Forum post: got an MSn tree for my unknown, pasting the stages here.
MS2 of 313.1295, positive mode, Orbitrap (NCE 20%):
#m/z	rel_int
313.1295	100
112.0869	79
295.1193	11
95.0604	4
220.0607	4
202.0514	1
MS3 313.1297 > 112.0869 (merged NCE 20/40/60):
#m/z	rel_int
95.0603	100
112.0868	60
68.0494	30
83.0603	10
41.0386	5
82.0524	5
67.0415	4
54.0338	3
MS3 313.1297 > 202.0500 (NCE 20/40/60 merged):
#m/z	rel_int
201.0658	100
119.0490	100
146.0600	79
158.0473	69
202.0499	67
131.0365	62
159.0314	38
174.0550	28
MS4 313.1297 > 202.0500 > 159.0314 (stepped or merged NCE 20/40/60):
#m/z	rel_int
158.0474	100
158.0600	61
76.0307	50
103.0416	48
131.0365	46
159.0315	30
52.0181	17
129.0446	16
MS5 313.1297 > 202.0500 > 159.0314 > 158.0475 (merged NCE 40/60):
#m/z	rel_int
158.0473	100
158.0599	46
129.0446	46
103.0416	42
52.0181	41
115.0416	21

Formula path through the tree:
C16H17N4O3+ -(C11H7NO3)-> C5H10N3+
C16H17N4O3+ -(C5H9N3)-> C11H8NO3+ -(C2H3O)-> C9H5NO2+
PRECURSOR_TYPE: [M+H]+. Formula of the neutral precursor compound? C16H16N4O3. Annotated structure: COc1ccc2c(=O)c(C(=O)NCCc3cnc[nH]3)c[nH]c2c1.
